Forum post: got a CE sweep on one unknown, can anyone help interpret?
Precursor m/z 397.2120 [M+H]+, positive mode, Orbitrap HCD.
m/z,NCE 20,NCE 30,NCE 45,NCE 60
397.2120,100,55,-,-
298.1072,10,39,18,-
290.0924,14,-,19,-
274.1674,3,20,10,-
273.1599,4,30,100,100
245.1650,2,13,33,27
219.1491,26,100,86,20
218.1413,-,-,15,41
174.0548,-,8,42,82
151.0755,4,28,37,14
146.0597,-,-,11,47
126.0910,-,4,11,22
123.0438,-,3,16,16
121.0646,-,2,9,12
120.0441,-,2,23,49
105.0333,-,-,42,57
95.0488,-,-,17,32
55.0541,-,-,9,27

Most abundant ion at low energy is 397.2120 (C23H29N2O4+); at high energy it is 273.1599 (C16H21N2O2+).
Fragments: 298.1072 C17H16NO4+, 274.1674 C16H22N2O2+, 273.1599 C16H21N2O2+, 245.1650 C15H21N2O+, 219.1491 C13H19N2O+, 218.1413 C13H18N2O+, 174.0548 C10H8NO2+, 151.0755 C9H11O2+
Formula: C23H28N2O4
Smiles: COc1ccccc1OC(C)C(=O)Nc1cccc(C(=O)N2CCC(C)CC2)c1
